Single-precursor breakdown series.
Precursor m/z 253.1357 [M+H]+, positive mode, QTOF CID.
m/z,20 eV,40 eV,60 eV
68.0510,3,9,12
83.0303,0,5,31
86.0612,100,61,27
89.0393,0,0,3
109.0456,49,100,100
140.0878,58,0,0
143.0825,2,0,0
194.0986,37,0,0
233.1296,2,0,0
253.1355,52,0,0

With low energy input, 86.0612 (C4H8NO+) is the prominent product ion; with high energy input, 109.0456 (C7H6F+) is.
FRAGMENTS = 194.0986 C11H13FNO+; 140.0878 C8H11FN+; 109.0456 C7H6F+; 86.0612 C4H8NO+; 68.0510 C4H6N+
FORMULA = C13H17FN2O2
SMILES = CN(Cc1ccc(F)cc1)C(=O)C1CC(O)CN1
